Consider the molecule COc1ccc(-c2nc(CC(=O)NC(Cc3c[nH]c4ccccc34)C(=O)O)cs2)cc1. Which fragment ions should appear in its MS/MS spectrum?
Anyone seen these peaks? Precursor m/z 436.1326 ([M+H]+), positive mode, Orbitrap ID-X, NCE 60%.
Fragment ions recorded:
tall: 204.047 [C11H10NOS+] / 70.995. medium: 134.060 / 146.060 / 159.091 [C10H11N2+] / 232.042 [C12H10NO2S+] / 132.080 [C9H10N+] / 177.037.
